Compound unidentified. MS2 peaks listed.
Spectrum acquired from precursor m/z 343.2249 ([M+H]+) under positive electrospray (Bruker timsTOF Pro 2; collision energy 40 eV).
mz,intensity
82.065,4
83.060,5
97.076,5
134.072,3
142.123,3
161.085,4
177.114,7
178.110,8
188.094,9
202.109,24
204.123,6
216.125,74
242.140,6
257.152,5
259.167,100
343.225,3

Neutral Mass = 342.2168
Formula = C18H26N6O
Smiles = Cc1ccn(-c2ccc(N3CCCN(C(=O)C(C)(C)C)CC3)nn2)n1
